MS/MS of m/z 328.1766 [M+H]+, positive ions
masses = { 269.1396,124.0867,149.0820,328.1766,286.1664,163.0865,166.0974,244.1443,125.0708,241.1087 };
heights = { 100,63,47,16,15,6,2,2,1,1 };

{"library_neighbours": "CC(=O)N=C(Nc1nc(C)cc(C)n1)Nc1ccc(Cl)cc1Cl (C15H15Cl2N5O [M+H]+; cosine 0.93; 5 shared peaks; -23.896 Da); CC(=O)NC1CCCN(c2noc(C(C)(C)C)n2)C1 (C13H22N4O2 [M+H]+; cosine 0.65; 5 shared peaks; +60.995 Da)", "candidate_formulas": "C13H26FNO7 (0.0 ppm), C17H21N5O2 (-0.6 ppm), C14H25ClF3N3 (+1.3 ppm), C12H22ClN9 (+2.0 ppm), C14H22FN5O3 (-4.1 ppm); 14 CHNOPSFCl formulas within 5 ppm", "formula": "C17H21N5O2", "precursor_ion": "C17H22N5O2+", "fragments": "286.1664 C15H20N5O+, 269.1396 C15H17N4O+, 163.0865 C9H11N2O+, 149.0820 C7H9N4+, 124.0867 C6H10N3+", "smiles": "O(CC)c1ccc(NC(=NC(C)=O)Nc2nc(C)cc(C)n2)cc1", "instrument": "Orbitrap ID-X", "collision_energy": "30% (normalized)"}
